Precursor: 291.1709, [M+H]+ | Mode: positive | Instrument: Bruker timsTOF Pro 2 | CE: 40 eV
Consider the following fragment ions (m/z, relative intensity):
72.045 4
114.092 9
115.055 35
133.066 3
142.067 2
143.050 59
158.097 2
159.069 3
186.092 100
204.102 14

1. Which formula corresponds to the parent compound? C16H22N2O3
2. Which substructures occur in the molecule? amide; alcohol; tertiary amine; benzene ring; morpholine
3. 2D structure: O=C(NCCN1CCOCC1)C1(O)Cc2ccccc2C1
4. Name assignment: 2-hydroxy-N-[2-(morpholin-4-yl)ethyl]-2,3-dihydro-1H-indene-2-carboxamide
